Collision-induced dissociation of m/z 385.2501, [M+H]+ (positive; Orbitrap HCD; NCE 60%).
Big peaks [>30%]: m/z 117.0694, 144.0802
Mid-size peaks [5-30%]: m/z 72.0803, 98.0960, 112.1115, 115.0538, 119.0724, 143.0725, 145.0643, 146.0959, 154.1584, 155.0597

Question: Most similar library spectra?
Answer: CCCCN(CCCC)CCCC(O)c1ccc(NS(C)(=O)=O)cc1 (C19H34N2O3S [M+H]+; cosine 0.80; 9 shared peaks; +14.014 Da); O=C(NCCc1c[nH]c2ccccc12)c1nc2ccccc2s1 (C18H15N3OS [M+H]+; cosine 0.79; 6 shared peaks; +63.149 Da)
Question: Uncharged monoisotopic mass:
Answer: 384.2447
Question: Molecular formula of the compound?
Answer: C20H36N2O3S
Question: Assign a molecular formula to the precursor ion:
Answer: C20H37N2O3S+
Question: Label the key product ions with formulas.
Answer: 154.1584 C10H20N+, 144.0802 C10H10N+, 143.0725 C10H9N+, 117.0694 C9H9+, 72.0803 C4H10N+
Question: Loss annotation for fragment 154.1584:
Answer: C10H17NO3S
Question: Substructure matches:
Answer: alcohol; tertiary amine; aniline nitrogen; sulfonamide; benzene ring
Question: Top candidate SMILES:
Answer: CCCCCCCN(CC)CCCC(O)c1ccc(NS(C)(=O)=O)cc1
Question: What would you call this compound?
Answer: Ibutilide
